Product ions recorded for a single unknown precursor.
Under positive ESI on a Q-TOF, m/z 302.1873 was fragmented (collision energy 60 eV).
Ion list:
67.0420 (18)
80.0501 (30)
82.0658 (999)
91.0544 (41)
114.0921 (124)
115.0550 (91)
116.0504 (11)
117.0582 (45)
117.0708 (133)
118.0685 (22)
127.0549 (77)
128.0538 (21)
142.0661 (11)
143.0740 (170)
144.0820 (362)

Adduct [M+H]+ -> M = 302.1873 - 1.0073 = 301.1800 Da
With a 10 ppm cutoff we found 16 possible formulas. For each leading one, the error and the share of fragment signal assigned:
C17H23N3O2 +3.3 ppm, 96%
C10H20FN9O +8.4 ppm, 72%
C12H21F2N7 -8.7 ppm, 70%
Chosen: C17H23N3O2. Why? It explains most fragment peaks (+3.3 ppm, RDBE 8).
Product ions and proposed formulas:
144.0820 C10H10N+, loss of C7H14N2O2
143.0740 C10H9N+, loss of C7H15N2O2
127.0549 C10H7+, loss of C7H17N3O2
117.0582 C8H7N+, loss of C9H17N2O2
115.0550 C9H7+, loss of C8H17N3O2
114.0921 C6H12NO+, loss of C11H12N2O
82.0658 C5H8N+, loss of C12H16N2O2
Substructure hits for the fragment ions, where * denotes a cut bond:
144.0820 *CCc1cc2ccccc2[nH]1
143.0740 *CCc1cc2ccccc2[nH]1
117.0582 *c1cc2ccccc2[nH]1
114.0921 *C1CC(OC)CN1C
Best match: COC1CC(C(=O)NCCc2cc3ccccc3[nH]2)N(C)C1 [C17H23N3O2]
